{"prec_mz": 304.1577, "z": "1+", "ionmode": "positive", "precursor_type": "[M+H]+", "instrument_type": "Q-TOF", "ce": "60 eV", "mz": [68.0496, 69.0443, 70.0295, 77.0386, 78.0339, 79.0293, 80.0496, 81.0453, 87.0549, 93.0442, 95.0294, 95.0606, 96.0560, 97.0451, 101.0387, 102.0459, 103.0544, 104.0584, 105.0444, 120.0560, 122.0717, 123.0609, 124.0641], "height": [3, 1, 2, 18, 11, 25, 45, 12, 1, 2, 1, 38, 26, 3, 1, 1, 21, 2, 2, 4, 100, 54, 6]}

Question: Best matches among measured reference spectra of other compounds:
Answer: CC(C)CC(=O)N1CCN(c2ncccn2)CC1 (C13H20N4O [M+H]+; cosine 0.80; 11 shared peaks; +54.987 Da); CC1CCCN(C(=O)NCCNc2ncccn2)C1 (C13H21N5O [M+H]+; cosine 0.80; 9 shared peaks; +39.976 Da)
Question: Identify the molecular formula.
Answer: C15H18FN5O
Question: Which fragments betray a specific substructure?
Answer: 77.0386 = phenyl
Question: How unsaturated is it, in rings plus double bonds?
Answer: 9
Question: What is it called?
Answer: 3-[(3-fluoro-4-methylphenyl)methyl]-1-{2-[(pyrimidin-2-yl)amino]ethyl}urea
Question: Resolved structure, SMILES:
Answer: Cc1ccc(CNC(=O)NCCNc2ncccn2)cc1F
